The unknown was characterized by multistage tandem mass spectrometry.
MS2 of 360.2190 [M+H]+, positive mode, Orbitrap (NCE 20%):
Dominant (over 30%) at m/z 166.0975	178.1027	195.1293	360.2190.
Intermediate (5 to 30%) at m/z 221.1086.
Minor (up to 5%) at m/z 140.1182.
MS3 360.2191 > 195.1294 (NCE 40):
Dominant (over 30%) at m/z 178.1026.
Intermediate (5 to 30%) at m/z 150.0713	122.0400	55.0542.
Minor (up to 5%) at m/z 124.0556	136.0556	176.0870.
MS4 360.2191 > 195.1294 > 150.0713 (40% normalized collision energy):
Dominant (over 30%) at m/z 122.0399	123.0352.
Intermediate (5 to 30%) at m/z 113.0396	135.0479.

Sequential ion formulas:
C19H27FN5O+ -(C8H11N3O)-> C11H16FN2+ -(C2H7N)-> C9H9FN+
FORMULA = C19H26FN5O
SMILES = CCn1nc(C)c(NC(=O)NC2CCCN(c3ccccc3F)C2)c1C
